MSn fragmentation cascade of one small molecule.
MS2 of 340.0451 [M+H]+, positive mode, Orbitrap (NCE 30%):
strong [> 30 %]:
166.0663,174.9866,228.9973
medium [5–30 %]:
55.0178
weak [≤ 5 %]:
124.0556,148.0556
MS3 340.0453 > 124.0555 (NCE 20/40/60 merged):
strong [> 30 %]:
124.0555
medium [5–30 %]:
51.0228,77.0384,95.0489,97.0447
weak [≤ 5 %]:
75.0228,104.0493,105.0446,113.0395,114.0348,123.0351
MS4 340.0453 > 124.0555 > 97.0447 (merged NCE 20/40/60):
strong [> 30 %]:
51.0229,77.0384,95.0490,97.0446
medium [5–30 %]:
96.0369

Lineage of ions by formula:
C14H16BrFN3O+ -(C7H9BrN2O)-> C7H7FN+ -(CHN)-> C6H6F+
Question: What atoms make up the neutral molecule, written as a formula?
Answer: C14H15BrFN3O
Question: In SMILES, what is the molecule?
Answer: Cc1nn(CCC(=O)Nc2ccc(F)cc2)c(C)c1Br
